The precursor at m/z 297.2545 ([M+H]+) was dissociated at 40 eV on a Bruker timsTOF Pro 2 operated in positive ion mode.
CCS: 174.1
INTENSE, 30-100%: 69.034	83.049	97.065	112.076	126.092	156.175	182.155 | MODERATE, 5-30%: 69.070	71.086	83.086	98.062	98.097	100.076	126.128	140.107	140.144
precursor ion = C17H33N2O2+
formula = C17H32N2O2
rdbe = 3
smiles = CC1COCCC1NC(=O)N1CCC(C)(C)CC(C)(C)C1
